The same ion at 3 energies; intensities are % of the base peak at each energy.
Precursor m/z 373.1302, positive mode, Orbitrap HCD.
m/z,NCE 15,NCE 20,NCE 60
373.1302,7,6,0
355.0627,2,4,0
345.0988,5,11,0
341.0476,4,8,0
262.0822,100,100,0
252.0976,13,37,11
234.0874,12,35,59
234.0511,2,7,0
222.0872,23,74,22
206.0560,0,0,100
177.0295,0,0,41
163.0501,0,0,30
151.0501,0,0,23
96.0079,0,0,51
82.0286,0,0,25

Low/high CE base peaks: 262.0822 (C12H12N3O4+) / 206.0560 (C9H8N3O3+).
Which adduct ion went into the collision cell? [M+H]+
Note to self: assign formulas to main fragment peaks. 345.0988 C16H14FN4O4+, 262.0822 C12H12N3O4+, 234.0874 C11H12N3O3+, 222.0872 C10H12N3O3+, 206.0560 C9H8N3O3+, 177.0295 C8H5N2O3+
Give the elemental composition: C18H17FN4O4
Top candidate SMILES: CCOc1ccnc2c1c(=O)n(CC(=O)Nc1ccccc1F)c(=O)n2C
